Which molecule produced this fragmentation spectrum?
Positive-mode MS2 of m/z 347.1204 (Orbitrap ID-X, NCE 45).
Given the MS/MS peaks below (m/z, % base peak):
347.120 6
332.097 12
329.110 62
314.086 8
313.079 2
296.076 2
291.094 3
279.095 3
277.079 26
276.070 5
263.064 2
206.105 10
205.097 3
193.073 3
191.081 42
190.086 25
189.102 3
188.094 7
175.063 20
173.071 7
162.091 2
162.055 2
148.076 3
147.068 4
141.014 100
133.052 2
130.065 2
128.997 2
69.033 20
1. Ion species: [M+H]+
2. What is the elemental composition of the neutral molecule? C18H16F2N2O3
3. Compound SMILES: C1CCN(c2cc(NC(=O)c3c(F)cccc3F)ccc2OC)C1=O
4. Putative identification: 2,6-difluoro-N-[4-methoxy-3-(2-oxopyrrolidin-1-yl)phenyl]benzamide
